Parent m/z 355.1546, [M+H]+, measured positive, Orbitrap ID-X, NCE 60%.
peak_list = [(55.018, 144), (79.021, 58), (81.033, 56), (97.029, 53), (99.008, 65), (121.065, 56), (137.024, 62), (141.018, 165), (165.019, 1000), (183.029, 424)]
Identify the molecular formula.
C21H22O5
Top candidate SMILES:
COc1ccc(C2CC(=O)c3c(cc(O)c(CC=C(C)C)c3O)O2)cc1
